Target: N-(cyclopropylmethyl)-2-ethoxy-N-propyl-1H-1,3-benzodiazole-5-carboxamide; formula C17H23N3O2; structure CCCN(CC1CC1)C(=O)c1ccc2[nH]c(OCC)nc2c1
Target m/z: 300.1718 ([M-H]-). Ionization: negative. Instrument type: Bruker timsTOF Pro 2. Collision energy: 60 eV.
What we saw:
- Large (30-100%): 132.033 [C7H4N2O-]
- Medium (5-30%): 131.026 [C7H3N2O-], 145.041 [C8H5N2O-], 158.036, 159.044, 188.047, 200.047 [C10H6N3O2-], 230.094 [C12H12N3O2-], 242.093 [C13H12N3O2-]
- Small (0-5%): 159.020 [C8H3N2O2-], 159.056 [C9H7N2O-], 172.051 [C9H6N3O-], 186.030, 187.038, 202.061 [C10H8N3O2-], 216.078 [C11H10N3O2-], 228.077 [C12H10N3O2-]
Ion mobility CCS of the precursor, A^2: 181.2
